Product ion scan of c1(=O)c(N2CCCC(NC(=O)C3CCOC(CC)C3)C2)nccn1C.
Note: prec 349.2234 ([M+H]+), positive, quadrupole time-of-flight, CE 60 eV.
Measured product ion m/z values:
major (30-100%)	164.0825 [C8H10N3O+] / 138.0668 [C6H8N3O+] / 192.1142 [C10H14N3O+]
moderate (5-30%)	111.0556 [C5H7N2O+] / 150.0668 [C7H8N3O+] / 126.0665 [C5H8N3O+] / 163.0820 / 109.0404 [C5H5N2O+]
